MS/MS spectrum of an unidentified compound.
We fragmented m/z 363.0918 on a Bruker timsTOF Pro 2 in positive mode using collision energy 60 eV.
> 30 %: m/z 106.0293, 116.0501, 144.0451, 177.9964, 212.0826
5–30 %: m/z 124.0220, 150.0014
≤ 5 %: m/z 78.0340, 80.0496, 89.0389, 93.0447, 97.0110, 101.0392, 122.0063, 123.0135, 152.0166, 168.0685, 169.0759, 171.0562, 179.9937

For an [M+H]+ ion, the uncharged species has mass 363.0918 - 1.0073 = 362.0845 Da.
Formula: C19H14N4O2S, +2.1 ppm, RDBE 15 (one of 134 candidates at 10 ppm).
What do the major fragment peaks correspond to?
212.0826 C12H10N3O+, loss of C7H5NOS
177.9964 C8H4NO2S+, loss of C11H11N3
168.0685 C11H8N2+, loss of C8H7N2O2S
152.0166 C7H6NOS+, loss of C12H9N3O
150.0014 C7H4NOS+, loss of C12H11N3O
124.0220 C6H6NS+, loss of C13H9N3O2
123.0135 C6H5NS+, loss of C13H10N3O2
122.0063 C6H4NS+, loss of C13H11N3O2
78.0340 C5H4N+, loss of C14H11N3O2S
Explained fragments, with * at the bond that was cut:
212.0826 *C(=O)Nc1cccc(-c2ccnc(C)n2)c1
177.9964 *C(=O)c1csc(-c2ccco2)n1
168.0685 *c1cccc(-c2ccnc(C)n2)c1
152.0166 *c1csc(-c2ccco2)n1
Compound: Cc1nccc(-c2cccc(NC(=O)c3csc(-c4ccco4)n3)c2)n1; Formula: C19H14N4O2S
